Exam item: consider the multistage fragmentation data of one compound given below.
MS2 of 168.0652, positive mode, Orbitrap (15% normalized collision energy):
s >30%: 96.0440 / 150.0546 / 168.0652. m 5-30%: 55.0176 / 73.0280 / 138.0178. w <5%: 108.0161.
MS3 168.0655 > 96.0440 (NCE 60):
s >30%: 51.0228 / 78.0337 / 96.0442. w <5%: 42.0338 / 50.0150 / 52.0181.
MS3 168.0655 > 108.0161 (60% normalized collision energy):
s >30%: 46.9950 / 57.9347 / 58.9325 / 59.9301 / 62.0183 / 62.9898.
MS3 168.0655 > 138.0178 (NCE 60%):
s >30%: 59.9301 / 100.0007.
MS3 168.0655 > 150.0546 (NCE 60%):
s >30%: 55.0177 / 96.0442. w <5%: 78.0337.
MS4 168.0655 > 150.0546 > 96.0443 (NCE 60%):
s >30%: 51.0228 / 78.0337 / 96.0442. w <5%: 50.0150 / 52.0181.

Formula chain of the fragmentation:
C8H10NO3+ -(C3H4O2)-> C5H6NO+
C8H10NO3+ -(C2H6)-> C6H4NO3+
C8H10NO3+ -(H2O)-> C8H8NO2+ -(C3H2O)-> C5H6NO+
Question: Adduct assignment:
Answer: [M+H]+
Question: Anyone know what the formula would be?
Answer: C8H9NO3
Question: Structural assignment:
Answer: O=C(O)CCn1ccccc1=O
Question: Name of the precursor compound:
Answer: 3-(2-oxopyridin-1(2H)-yl)propanoic acid
